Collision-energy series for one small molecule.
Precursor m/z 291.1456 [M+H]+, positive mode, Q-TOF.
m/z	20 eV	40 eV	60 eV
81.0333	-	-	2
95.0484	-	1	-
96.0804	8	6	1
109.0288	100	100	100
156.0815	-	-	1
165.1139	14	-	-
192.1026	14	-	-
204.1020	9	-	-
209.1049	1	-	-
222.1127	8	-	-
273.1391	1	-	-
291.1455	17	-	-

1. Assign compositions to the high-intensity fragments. 192.1026 C11H14NO2+, 165.1139 C8H13N4+, 109.0288 C6H5O2+
2. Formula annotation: C14H18N4O3
3. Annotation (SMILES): Cc1occc1C(=O)N1CCCC(O)(Cn2ccnn2)C1
